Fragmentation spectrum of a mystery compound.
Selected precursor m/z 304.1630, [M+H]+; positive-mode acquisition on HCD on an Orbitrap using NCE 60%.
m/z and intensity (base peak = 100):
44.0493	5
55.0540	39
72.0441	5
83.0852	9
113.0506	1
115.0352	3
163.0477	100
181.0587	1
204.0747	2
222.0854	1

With [M+H]+ as the ion type, we get M = 304.1630 - 1.0073 = 303.1557.
formula_candidates=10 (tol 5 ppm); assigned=C14H20F3N3O; error=-0.4 ppm; rdbe=5
Given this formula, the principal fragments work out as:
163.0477 C6H6F3N2+, loss of C8H15NO
83.0852 C6H11+, loss of C8H10F3N3O
72.0441 C3H6NO+, loss of C11H15F3N2
55.0540 C4H7+, loss of C10H14F3N3O
44.0493 C2H6N+, loss of C12H15F3N2O
Everything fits Cc1cc(C(F)(F)F)nn1CC(=O)N(C)C1CCCCC1, a C14H20F3N3O molecule.
